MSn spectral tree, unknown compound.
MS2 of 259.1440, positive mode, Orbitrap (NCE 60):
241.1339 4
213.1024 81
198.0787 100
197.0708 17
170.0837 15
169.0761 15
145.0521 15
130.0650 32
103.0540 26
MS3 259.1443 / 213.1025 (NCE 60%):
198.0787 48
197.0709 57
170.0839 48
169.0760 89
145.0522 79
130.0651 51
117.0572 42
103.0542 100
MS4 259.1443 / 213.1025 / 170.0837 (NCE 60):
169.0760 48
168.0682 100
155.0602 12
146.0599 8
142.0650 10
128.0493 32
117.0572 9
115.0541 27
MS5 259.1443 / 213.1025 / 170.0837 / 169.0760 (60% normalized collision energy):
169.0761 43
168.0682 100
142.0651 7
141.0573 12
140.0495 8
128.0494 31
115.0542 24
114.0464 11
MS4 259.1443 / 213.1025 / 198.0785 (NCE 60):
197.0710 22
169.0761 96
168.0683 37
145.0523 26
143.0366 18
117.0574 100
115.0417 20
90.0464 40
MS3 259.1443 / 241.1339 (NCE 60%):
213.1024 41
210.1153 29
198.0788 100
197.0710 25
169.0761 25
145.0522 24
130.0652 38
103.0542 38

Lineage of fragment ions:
C15H19N2O2+, minus C2H6O gives C13H13N2O+, minus C2H3O gives C11H10N2+, minus H gives C11H9N2+
C15H19N2O2+, minus C2H6O gives C13H13N2O+, minus CH3 gives C12H10N2O+
C15H19N2O2+, minus H2O gives C15H17N2O+
- Which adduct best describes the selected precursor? [M+H]+
- Which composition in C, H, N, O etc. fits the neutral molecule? C15H18N2O2
- Compound: (3S)-1-(5-methoxyisoquinolin-1-yl)piperidin-3-ol
- Connectivity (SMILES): COc1cccc2c(N3CCCC(O)C3)nccc12
